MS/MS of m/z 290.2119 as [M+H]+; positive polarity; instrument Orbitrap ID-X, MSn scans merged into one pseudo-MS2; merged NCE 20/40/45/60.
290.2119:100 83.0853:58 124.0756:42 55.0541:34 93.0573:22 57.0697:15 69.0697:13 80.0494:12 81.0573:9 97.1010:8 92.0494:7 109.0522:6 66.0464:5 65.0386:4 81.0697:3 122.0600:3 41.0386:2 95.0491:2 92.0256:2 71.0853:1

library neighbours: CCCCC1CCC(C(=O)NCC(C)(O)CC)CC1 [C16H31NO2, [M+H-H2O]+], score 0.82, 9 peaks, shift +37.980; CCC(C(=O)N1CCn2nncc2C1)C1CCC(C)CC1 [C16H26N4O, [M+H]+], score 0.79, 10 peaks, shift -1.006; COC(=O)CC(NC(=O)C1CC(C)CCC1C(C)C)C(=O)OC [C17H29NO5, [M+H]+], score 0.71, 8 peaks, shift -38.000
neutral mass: 289.2042
candidate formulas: C11H27N7S (-0.8 ppm), C18H27NO2 (+1.5 ppm), C15H28FNO3 (-2.4 ppm), C13H28ClN5 (+4.5 ppm)
formula: C18H27NO2
precursor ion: C18H28NO2+
class: Monoterpenoids
smiles: COc1ccc(NC(=O)C2CC(C)CCC2C(C)C)cc1
